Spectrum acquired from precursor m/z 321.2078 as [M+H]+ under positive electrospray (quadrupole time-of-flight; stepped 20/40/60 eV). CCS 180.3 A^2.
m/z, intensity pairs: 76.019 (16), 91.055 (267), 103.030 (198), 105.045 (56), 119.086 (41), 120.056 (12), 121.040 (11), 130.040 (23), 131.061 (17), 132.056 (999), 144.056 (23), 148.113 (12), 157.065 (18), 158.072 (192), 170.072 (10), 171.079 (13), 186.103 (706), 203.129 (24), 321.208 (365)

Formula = C20H24N4
Groups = secondary amine; aniline nitrogen; nitrile; benzene ring; pyridine; piperidine
Name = 6-{4-[(2-phenylpropyl)amino]piperidin-1-yl}pyridine-3-carbonitrile
Smiles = CC(CNC1CCN(c2ccc(C#N)cn2)CC1)c1ccccc1
